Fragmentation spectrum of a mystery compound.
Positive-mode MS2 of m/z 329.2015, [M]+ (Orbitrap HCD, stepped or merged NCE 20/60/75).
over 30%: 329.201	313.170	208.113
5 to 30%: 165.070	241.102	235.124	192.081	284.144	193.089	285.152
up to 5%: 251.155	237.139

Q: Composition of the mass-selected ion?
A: C23H25N2+
Q: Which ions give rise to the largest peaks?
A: 313.170 C22H21N2+; 284.144 C21H18N+; 241.102 C19H13+; 235.124 C16H15N2+; 208.113 C15H14N+; 193.089 C14H11N+; 192.081 C14H10N+; 165.070 C13H9+
Q: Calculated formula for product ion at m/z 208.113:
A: C15H14N+
Q: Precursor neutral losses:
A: C2H7N (dimethylamine or ethylamine) to 284.144
Q: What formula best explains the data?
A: C23H25N2+
Q: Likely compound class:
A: Diphenylmethanes
Q: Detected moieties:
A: aniline nitrogen, benzene ring
Q: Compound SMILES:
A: CN(C)c1ccc(C(=C2C=CC(=[N+](C)C)C=C2)c2ccccc2)cc1
Q: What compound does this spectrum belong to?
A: Malachite green cation
